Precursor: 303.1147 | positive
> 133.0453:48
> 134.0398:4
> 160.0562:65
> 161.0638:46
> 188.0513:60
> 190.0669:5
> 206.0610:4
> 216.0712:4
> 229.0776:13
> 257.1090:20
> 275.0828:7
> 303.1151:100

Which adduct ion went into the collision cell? [M+H]+
What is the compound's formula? C16H15FN2O3
Key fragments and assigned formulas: 188.0513 C11H7FNO+; 161.0638 C10H8FN+; 160.0562 C10H7FN+
Best-matching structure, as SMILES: c1cc(F)cc2nc(C)c(C(=O)NC3(C(=O)O)CCC3)cc12
Which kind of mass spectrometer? Bruker timsTOF Pro 2
Which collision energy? 20/40/60 eV combined
CCS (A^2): 170.9
